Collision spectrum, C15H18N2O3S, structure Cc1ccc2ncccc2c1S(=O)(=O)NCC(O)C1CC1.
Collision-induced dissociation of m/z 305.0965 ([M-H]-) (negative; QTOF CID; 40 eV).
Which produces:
strong (>30%): 142.0662 157.0771 221.0386
medium (5-30%): 157.0805
CCS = 168.8
